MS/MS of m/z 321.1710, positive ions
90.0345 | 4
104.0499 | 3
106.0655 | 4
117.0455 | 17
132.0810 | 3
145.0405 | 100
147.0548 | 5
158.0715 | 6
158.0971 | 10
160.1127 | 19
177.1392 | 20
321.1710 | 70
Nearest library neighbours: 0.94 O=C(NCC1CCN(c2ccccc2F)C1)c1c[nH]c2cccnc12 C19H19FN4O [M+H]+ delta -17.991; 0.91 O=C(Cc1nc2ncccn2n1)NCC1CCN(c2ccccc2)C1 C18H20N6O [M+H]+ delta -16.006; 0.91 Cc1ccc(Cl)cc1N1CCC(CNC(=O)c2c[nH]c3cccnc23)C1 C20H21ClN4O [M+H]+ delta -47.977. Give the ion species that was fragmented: [M+H]+. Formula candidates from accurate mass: C19H20N4O (0.0 ppm), C11H22ClFN8 (-0.9 ppm), C9H18F2N10O (+1.3 ppm), C8H22F2N6O5 (+5.5 ppm), C11H21FN6O4 (+9.0 ppm); 30 CHNOPSFCl formulas within 10 ppm. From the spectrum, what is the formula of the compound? C19H20N4O. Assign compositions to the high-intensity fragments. 177.1392 C11H17N2+; 160.1127 C11H14N+; 158.0971 C11H12N+; 158.0715 C9H8N3+; 147.0548 C8H7N2O+; 145.0405 C8H5N2O+; 117.0455 C7H5N2+; 106.0655 C7H8N+. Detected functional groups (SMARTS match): amide, aniline nitrogen, benzene ring, pyridine, pyrrolidine. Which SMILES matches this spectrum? O=C(NCC1CCN(c2ccccc2)C1)c1c[nH]c2cccnc12. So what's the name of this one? N-[(1-phenylpyrrolidin-3-yl)methyl]-1H-pyrrolo[3,2-b]pyridine-3-carboxamide. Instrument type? Bruker timsTOF Pro 2. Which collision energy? stepped 20/40/60 eV. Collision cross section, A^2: 176.7.
